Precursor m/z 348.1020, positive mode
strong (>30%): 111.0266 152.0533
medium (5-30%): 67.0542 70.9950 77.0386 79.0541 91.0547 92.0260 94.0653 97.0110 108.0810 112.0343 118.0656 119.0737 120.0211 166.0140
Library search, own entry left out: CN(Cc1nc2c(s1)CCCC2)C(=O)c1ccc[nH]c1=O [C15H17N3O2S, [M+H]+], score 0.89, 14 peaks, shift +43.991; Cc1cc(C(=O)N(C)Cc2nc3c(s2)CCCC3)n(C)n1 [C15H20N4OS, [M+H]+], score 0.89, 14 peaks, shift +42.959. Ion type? [M+H]+. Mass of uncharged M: 347.0940. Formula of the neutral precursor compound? C16H17N3O4S. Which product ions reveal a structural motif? 77.0386 = phenyl. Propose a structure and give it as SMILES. CN(Cc1nc2c(s1)CCCC2)C(=O)c1ccc(O)c([N+](=O)[O-])c1. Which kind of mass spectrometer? Bruker timsTOF Pro 2. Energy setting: 60 eV. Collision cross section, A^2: 183.8.
